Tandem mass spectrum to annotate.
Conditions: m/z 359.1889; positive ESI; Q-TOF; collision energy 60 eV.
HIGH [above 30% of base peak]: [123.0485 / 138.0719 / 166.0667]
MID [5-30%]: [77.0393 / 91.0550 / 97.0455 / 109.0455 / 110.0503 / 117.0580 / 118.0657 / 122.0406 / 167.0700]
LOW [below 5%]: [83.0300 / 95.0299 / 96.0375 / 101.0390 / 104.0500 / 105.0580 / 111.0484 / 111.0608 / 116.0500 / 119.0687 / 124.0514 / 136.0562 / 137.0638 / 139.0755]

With [M+H]+ as the ion type, we get M = 359.1889 - 1.0073 = 358.1816.
Taking C19H23FN4O2 from the 58 candidates at 10 ppm (+3.1 ppm error, RDBE 10).
Annotated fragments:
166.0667 C9H9FNO+, loss of C10H15N3O
138.0719 C8H9FN+, loss of C11H15N3O2
123.0485 C7H6FN+, loss of C12H18N3O2
122.0406 C7H5FN+, loss of C12H19N3O2
118.0657 C8H8N+, loss of C11H16FN3O2
109.0455 C7H6F+, loss of C12H18N4O2; fluorobenzyl
97.0455 C6H6F+, loss of C13H18N4O2
Parts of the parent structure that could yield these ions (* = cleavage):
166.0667 *C(=O)c1ccc(N(C)C)c(F)c1
138.0719 *c1ccc(N(C)C)c(F)c1
118.0657 *c1ccc(N(C)C)c(*)c1
97.0455 *c1ccc(*)c(F)c1
Correct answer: CN(C)c1ccc(C(=O)NCc2cccc(N3CCOCC3)n2)cc1F with formula C19H23FN4O2
